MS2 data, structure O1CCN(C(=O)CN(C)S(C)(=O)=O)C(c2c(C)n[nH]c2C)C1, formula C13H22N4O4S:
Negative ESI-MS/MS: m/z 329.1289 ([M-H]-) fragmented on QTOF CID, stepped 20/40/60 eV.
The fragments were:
137.0721 <100>[C7H9N2O-] 96.0450 <8>[C5H6NO-] 109.0780 <8>[C6H9N2-] 107.0611 <5>[C6H7N2-] 122.0486 <4>[C6H6N2O-]
